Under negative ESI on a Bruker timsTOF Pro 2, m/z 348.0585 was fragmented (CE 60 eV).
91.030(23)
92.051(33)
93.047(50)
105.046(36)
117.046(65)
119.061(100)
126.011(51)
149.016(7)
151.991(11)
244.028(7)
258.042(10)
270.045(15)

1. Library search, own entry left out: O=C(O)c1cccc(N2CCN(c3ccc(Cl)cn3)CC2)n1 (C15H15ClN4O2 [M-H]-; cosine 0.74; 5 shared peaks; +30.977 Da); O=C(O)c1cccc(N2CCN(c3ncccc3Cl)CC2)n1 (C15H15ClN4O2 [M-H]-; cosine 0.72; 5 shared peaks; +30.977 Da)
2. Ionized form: [M-H]-
3. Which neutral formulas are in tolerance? C16H16ClN3O2S (+1.7 ppm), C17H17ClNO3P (+6.6 ppm), C18H14ClF2NO2 (-6.7 ppm); 105 CHNOPSFCl formulas within 10 ppm
4. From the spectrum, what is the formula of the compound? C16H16ClN3O2S
5. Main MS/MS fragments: 270.045 C14H9ClN3O-; 126.011 C6H5ClN-; 119.061 C7H7N2-; 117.046 C7H5N2-; 105.046 C6H5N2-; 93.047 C5H5N2-; 92.051 C6H6N-; 91.030 C5H3N2-
6. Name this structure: N-(3-chlorophenyl)-6-(1-oxo-1lambda4-thiomorpholin-4-yl)pyridine-3-carboxamide
7. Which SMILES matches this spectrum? O=C(Nc1cccc(Cl)c1)c1ccc(N2CCS(=O)CC2)nc1
